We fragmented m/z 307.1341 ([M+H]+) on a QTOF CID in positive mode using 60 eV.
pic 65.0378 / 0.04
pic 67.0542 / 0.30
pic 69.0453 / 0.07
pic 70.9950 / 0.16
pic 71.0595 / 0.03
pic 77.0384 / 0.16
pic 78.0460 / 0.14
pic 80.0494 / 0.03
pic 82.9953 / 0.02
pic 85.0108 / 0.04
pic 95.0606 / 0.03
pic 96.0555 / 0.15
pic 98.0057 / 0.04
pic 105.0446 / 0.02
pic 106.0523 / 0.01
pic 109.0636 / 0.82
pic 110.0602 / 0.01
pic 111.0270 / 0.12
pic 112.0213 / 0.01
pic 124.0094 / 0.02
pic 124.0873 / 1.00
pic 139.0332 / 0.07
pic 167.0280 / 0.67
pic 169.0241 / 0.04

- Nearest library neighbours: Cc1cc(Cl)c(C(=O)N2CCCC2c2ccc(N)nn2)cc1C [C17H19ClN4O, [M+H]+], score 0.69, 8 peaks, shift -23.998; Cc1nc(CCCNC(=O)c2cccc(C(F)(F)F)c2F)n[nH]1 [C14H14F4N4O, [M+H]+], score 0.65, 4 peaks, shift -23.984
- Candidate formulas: C13H18N6OS (+1.8 ppm), C14H20F2O5 (-3.5 ppm), C10H16F6N4 (-3.6 ppm), C11H21F3O6 (-7.2 ppm); 39 CHNOPSFCl formulas within 10 ppm
- Which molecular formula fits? C13H18N6OS
- Best-matching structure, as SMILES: n1c(CC)n[nH]c1C(C)Sc1nnc(C)c(C)c1C(N)=O
